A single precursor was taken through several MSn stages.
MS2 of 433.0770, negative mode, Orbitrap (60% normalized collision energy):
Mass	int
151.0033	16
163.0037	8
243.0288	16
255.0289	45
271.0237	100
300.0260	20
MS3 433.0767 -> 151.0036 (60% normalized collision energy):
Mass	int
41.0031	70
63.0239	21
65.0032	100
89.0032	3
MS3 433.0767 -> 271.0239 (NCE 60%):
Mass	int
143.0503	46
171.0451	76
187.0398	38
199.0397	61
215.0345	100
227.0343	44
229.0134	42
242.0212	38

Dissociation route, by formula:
C20H17O11- -(C6H10O5)-> C14H7O6-
State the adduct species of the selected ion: [M-H]-
Assigned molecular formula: C20H18O11
NP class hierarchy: Shikimates and Phenylpropanoids / Flavonoids
Molecular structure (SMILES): Oc1cc(O)cc2oc(-c3ccc(O)c(O)c3)c(OC3OC(CO)C(O)C3O)c(=O)c12
What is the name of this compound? Avicularin
